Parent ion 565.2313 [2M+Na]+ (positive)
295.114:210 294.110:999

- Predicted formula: C16H17NO3
- Which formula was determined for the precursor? C32H34N2NaO6+
- Which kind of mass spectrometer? Bruker timsTOF Pro 2
- Energy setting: 20/40/60 eV combined
- CCS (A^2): 241.8
